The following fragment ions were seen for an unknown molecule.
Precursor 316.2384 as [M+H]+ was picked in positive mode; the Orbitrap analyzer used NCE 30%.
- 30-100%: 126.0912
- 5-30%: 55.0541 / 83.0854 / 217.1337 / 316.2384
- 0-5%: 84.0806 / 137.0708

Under [M+H]+, neutral M equals 316.2384 - 1.0073 = 315.2311 Da.
4 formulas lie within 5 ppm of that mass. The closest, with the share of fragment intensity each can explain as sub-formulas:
C19H29N3O +0.2 ppm, 100%
C9H27F2N9O +1.5 ppm, 15%
C16H30FN3O2 -3.4 ppm, 83%
C14H29F4N3 +4.3 ppm, 0%
The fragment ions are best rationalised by C19H29N3O (delta +0.2 ppm, RDBE 7).
Major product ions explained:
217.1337 C13H17N2O+, loss of C6H13N
126.0912 C7H12NO+, loss of C12H18N2
83.0854 C6H11+, loss of C13H19N3O
55.0541 C4H7+, loss of C15H23N3O
Compound: Cc1cccc(N2CCN(C(=O)N3CCC(C)CC3)CC2)c1C; Formula: C19H29N3O
